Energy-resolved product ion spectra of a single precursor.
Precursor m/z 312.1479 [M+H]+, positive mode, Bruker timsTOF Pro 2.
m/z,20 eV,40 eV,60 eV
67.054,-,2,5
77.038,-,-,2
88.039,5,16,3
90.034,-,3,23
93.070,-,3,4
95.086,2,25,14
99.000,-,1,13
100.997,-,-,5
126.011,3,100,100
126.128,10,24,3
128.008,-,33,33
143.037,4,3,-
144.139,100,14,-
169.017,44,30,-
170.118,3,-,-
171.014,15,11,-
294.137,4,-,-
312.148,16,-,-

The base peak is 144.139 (C8H18NO+) when the collision energy is low and 126.011 (C6H5ClN+) when it is high.
Question: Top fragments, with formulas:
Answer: 169.017 C7H6ClN2O+, 144.139 C8H18NO+, 126.128 C8H16N+, 126.011 C6H5ClN+, 95.086 C7H11+, 90.034 C6H4N+
Question: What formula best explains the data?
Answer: C15H22ClN3O2
Question: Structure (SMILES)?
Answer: N(C)(CC1CCCCC1O)C(=O)NCc1ccc(Cl)cn1
